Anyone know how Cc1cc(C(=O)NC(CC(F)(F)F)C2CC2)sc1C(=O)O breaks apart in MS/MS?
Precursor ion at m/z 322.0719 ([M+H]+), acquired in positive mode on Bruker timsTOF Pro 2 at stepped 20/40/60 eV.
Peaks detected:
73.0456 <9> 97.0456 <11> 117.0516 <8>[C6H7F2+] 125.0060 <15>[C6H5OS+] 137.0578 <9>[C6H8F3+] 168.9959 <100>[C7H5O3S+] 186.0225 <40>[C7H8NO3S+] 322.0728 <22>[C13H15F3NO3S+]
